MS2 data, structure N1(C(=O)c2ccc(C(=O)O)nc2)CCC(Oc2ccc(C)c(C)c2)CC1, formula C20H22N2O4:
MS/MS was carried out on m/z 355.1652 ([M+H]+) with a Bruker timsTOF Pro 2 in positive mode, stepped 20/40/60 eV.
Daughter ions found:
- S, above 30% of base peak: 189.103 [C11H13N2O+] / 226.087 / 355.166 [C20H23N2O4+]
- M, 5-30%: 135.081 [C9H11O+] / 232.134 [C14H18NO2+] / 233.093 [C12H13N2O3+] / 309.160 [C19H21N2O2+] / 337.156 [C20H21N2O3+]
Ion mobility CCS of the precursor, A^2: 196.8
